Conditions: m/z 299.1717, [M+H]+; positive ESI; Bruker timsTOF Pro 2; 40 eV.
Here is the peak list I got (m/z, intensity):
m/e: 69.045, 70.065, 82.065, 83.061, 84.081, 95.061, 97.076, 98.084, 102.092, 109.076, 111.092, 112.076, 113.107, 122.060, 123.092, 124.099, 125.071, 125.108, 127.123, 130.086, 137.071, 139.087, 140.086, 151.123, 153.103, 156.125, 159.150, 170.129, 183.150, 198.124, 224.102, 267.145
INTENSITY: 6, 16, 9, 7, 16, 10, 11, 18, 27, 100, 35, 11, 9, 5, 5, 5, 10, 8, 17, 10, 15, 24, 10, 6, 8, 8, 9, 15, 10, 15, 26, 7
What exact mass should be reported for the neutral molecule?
298.1641
Proposed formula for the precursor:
C13H23N4O4+
Annotate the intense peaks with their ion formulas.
224.102 C10H14N3O3+; 139.087 C7H11N2O+; 127.123 C7H15N2+; 111.092 C6H11N2+; 109.076 C6H9N2+; 102.092 C5H12NO+; 98.084 C5H10N2+; 84.081 C5H10N+
Assignment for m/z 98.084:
C5H10N2+
Going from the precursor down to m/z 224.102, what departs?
C3H9NO
So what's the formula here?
C13H22N4O4
Calculate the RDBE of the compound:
5
Substructures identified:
amide; methoxy; tertiary amine; piperazine
Compound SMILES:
COCCN1CCN(C(=O)Cn2nc(C)oc2=O)CC1C
